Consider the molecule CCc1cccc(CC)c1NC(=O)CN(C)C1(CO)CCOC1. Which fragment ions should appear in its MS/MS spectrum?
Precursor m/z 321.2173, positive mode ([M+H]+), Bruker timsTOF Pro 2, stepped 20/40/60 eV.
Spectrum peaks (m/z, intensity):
83.0498 ... 23 C5H7O+, 101.0602 ... 43 C5H9O2+, 101.0840 ... 37 C5H11NO+, 105.0704 ... 46 C8H9+, 144.1026 ... 692 C7H14NO2+, 150.1284 ... 352 C10H16N+, 221.1655 ... 305 C13H21N2O+, 321.2178 ... 1000 C18H29N2O3+
CCS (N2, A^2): 175.4
